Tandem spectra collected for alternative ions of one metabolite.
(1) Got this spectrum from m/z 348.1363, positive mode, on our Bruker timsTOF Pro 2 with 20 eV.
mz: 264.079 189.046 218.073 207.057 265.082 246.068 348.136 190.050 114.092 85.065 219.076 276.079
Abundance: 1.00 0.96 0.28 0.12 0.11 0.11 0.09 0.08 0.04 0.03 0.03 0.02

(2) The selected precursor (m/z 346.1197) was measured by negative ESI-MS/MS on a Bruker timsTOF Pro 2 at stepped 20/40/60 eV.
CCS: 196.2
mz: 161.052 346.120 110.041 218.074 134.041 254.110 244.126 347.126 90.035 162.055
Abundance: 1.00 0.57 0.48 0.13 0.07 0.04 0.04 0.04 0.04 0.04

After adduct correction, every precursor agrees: 347.1290 from 348.1363 as [M+H]+; 347.1270 from 346.1197 as [M-H]-.
Question: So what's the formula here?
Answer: C17H18FN3O4
Question: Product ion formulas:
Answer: from the [M+H]+ precursor, 264.079 C12H11FN3O3+, 246.068 C12H9FN3O2+, 218.073 C11H9FN3O+, 189.046 C10H6FN2O+, 114.092 C6H12NO+
Question: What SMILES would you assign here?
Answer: O=C(O)CN(C(=O)c1ccn(-c2cccc(F)c2)n1)C1CCOCC1
